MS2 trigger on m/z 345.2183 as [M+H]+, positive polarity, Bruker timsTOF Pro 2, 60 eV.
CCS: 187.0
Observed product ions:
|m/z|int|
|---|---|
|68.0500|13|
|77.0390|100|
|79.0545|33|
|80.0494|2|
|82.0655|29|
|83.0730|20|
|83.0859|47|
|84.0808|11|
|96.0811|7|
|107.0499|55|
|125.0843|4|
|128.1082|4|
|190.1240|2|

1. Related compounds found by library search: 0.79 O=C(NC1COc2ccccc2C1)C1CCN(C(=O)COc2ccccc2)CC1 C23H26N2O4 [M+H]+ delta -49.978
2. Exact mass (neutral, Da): 344.2100
3. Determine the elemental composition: C20H28N2O3
4. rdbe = 8
5. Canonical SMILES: O=C(NC1CCN(C(=O)COc2ccccc2)CC1)C1CCCCC1
6. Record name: N-[1-(2-phenoxyacetyl)piperidin-4-yl]cyclohexanecarboxamide
